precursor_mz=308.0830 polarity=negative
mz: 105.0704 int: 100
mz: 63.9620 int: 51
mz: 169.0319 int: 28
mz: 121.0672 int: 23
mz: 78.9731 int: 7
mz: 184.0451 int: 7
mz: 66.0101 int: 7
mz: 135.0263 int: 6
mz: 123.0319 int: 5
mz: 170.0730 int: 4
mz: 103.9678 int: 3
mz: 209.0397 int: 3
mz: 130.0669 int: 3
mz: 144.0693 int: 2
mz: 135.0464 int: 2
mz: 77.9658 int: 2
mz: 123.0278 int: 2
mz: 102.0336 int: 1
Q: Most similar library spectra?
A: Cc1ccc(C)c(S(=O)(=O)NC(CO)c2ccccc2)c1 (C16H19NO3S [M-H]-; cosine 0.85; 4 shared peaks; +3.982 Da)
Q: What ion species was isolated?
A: [M-H]-
Q: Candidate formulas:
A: C12H15N5O3S (+2.3 ppm), C12H12FN5O4 (+9.5 ppm), C10H20ClF3NO2P (+9.9 ppm); 48 CHNOPSFCl formulas within 10 ppm
Q: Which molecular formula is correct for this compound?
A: C12H15N5O3S
Q: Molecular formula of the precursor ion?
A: C12H14N5O3S-
Q: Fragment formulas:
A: 169.0319 C8H9O2S-, 105.0704 C8H9-, 63.9620 O2S-
Q: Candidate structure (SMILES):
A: CNC(=O)c1nn[nH]c1NS(=O)(=O)c1ccc(C)cc1C
Q: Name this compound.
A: 5-(2,4-dimethylbenzenesulfonamido)-N-methyl-1H-1,2,3-triazole-4-carboxamide
Q: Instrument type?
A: Bruker timsTOF Pro 2
Q: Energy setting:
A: 60 eV
Q: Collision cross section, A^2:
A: 169.0
